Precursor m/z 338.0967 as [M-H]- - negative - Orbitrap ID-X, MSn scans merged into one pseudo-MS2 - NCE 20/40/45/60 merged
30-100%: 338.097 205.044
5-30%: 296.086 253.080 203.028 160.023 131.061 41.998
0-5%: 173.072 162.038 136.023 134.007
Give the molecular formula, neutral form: C18H17N3O2S
SMILES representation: C1CCc2c1sc1nc(C)nc(Oc3cccc(NC(C)=O)c3)c21
